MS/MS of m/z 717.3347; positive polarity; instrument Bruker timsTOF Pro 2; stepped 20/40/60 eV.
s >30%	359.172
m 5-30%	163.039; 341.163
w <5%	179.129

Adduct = [2M+H]+
Formula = C18H22N4O4
Fragments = 359.172 C18H23N4O4+; 341.163 C18H21N4O3+; 179.129 C9H15N4+; 163.039 C9H7O3+
Groups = amide; alcohol; benzene ring; piperidine
Smiles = c1ccc2c(c1C(=O)N1CCCC(O)(Cc3nncn3C)C1)OCCO2
Name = 1-(2,3-dihydro-1,4-benzodioxine-5-carbonyl)-3-[(4-methyl-4H-1,2,4-triazol-3-yl)methyl]piperidin-3-ol
